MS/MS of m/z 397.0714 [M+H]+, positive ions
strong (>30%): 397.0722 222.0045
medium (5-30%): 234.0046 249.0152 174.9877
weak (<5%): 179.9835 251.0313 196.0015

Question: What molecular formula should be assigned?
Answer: C14H16ClF3N4O2S
Question: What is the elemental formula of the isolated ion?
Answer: C14H17ClF3N4O2S+
Question: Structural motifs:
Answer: sulfonamide, pyridine, trifluoromethyl, aryl chloride
Question: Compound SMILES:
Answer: O=S(=O)(CCC1CCC1)NCc1nnc2c(Cl)cc(C(F)(F)F)cn12
Question: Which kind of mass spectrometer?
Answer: Bruker timsTOF Pro 2
Question: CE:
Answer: stepped 20/40/60 eV
Question: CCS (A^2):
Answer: 187.3
